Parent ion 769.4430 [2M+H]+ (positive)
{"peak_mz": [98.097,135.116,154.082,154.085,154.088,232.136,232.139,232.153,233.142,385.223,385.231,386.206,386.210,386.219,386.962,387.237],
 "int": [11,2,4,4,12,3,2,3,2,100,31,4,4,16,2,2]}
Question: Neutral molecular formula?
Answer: C21H28N4O3
Question: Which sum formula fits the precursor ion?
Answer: C42H57N8O6+
Question: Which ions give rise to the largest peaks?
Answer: 385.223 C21H29N4O3+; 98.097 C6H12N+
Question: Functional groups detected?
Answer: lactam, tertiary amine, benzene ring, pyrrolidine
Question: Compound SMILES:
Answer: O=C1NCCCCC1Cc1nc(-c2ccc(OCCN3CCCC3)cc2)no1
Question: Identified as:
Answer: 3-[(3-{4-[2-(pyrrolidin-1-yl)ethoxy]phenyl}-1,2,4-oxadiazol-5-yl)methyl]azepan-2-one
Question: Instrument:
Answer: Bruker timsTOF Pro 2
Question: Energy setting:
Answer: 60 eV
Question: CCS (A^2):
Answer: 285.9
